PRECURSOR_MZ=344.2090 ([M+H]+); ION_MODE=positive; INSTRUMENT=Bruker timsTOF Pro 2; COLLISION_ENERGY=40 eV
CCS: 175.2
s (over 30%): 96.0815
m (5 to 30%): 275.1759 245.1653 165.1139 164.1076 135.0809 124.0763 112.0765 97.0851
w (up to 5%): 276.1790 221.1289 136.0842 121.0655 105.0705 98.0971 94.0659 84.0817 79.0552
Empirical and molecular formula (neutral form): C18H25N5O2
SMILES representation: COc1ccc(CCNC(=O)CN2CCCC2Cn2cncn2)cc1
Identified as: N-[2-(4-methoxyphenyl)ethyl]-2-{2-[(1H-1,2,4-triazol-1-yl)methyl]pyrrolidin-1-yl}acetamide
